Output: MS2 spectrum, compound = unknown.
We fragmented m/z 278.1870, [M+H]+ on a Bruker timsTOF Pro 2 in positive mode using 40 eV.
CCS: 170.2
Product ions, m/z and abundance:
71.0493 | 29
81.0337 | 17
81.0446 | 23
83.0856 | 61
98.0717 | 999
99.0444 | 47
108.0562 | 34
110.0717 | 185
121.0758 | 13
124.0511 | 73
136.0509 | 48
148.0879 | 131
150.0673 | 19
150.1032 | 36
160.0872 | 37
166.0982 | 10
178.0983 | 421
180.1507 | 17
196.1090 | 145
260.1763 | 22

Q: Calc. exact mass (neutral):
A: 277.1790
Q: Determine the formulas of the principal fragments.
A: 178.0983 C9H12N3O+; 110.0717 C5H8N3+; 98.0717 C4H8N3+
Q: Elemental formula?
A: C15H23N3O2
Q: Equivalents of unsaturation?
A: 6
Q: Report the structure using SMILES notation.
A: C(=O)(Nc1cc(C)n(C2CCCCC2)n1)C1CCOC1
